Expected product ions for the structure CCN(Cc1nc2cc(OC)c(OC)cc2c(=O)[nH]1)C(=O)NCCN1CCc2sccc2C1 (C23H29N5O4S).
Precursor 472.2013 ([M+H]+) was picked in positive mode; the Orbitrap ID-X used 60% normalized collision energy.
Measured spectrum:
(56.0493 10)
(58.0650 4)
(70.0285 3)
(99.0551 100)
(111.0261 3)
(189.0659 5)
(190.0499 2)
(192.0657 3)
(207.0765 24)
(209.0745 2)
(219.0766 19)
